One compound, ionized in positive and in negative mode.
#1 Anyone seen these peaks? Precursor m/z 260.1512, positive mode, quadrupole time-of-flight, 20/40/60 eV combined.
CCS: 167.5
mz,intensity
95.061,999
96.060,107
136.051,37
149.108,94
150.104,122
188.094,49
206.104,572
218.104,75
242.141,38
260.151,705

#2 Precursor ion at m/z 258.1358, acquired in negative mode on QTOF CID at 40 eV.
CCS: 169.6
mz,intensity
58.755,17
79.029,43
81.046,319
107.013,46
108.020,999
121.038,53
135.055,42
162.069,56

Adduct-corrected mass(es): 259.1439 from 260.1512 as [M+H]+; 259.1431 from 258.1358 as [M-H]-.
1. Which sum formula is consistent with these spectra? C13H17N5O
2. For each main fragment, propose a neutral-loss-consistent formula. from the [M+H]+ precursor, 218.104 C10H12N5O+; 206.104 C9H12N5O+; 188.094 C9H10N5+; 150.104 C8H12N3+; 95.061 C5H7N2+
3. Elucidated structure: Cc1cnn(CC(=O)Nc2cnn(CC3CC3)c2)c1
4. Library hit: N-[1-(cyclopropylmethyl)-1H-pyrazol-4-yl]-2-(4-methyl-1H-pyrazol-1-yl)acetamide
